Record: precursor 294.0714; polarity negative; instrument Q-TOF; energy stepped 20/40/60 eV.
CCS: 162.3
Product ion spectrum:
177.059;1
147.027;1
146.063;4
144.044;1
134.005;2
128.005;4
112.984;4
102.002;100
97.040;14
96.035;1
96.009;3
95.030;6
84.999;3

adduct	[M-H]-
fragments	102.002 C3H4NOS-, 97.040 C4H5N2O-, 95.030 C6H4F-
formula	C13H14FN3O2S
rdbe	8
groups	amide, thioether, benzene ring, aryl fluoride
smiles	C(=O)(CSCc1nc(C)no1)NCc1ccccc1F
